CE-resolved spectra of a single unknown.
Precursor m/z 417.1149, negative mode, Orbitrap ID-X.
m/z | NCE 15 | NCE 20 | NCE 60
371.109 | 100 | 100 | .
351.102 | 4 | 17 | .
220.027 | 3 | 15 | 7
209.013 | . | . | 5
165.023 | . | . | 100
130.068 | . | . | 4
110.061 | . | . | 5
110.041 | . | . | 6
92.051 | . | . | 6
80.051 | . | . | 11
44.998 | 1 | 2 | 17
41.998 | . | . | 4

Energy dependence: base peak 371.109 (C16H18ClF2N4O2-) at low CE -> 165.023 (C8H6ClN2-) at high CE.
Question: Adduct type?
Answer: [M+HCOO]-
Question: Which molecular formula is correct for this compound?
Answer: C16H19ClF2N4O2
Question: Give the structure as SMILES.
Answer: Cn1c(CNC(=O)N2CCC(F)(F)C(CO)C2)nc2cccc(Cl)c21
